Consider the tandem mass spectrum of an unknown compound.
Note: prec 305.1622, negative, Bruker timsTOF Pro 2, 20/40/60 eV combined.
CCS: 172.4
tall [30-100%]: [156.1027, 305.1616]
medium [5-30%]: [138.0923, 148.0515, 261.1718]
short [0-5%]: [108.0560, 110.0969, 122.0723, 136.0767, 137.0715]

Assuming [M-H]-, what neutral mass results? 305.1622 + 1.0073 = 306.1695 Da.
16 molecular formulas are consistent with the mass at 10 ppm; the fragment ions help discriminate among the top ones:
C15H22N4O3 +0.9 ppm, 100%
C12H23FN4O4 -2.8 ppm, 90%
C13H27N2O4P -4.5 ppm, 100%
C14H27ClN2O3 -5.0 ppm, 98%
C11H18N10O +9.7 ppm, 94%
Tied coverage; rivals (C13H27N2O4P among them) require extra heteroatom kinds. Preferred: C15H22N4O3, +0.9 ppm, RDBE 7.
Assign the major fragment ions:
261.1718 C14H21N4O-, loss of carbon dioxide (CO2)
156.1027 C8H14NO2-, loss of C7H7N3O
148.0515 C7H6N3O-, loss of C8H15NO2
138.0923 C8H12NO-, loss of C7H9N3O2
110.0969 C7H12N-, loss of C8H9N3O3
Candidate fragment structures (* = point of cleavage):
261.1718 *CCC1CCCCN1C(=O)Cn1cc(C2CC2)nn1
156.1027 *N1CCCCC1CCC(=O)O
148.0515 *C(=O)Cn1cc(C2CC2)nn1
110.0969 *CCC1CCCCN1*
The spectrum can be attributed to 3-{1-[2-(4-cyclopropyl-1H-1,2,3-triazol-1-yl)acetyl]piperidin-2-yl}propanoic acid, C15H22N4O3, O=C(O)CCC1CCCCN1C(=O)Cn1cc(C2CC2)nn1.
